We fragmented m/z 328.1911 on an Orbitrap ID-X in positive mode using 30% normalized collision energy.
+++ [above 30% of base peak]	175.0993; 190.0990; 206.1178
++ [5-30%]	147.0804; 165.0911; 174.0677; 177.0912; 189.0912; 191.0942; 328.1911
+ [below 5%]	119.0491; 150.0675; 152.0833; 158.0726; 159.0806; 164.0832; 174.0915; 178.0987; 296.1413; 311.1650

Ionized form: [M+H]+
If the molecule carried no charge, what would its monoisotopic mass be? 327.1834
Suggest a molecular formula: C20H25NO3
Substructure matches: methoxy; secondary amine; benzene ring
Write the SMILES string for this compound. CCc1ccc(OCC2NCCc3cc(OC)c(OC)cc32)cc1
